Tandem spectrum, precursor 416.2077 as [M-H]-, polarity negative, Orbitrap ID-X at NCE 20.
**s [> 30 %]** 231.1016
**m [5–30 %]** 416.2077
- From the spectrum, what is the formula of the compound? C23H31NO6
- What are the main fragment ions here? 231.1016 C14H15O3-
- List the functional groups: carboxylic acid; amide; benzene ring
- Structural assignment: O=C(O)C(CC(C)C)NC(=O)C(C)Oc1ccc2c(CCCC)cc(=O)oc2c1C
- Annotated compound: EiM07-16987
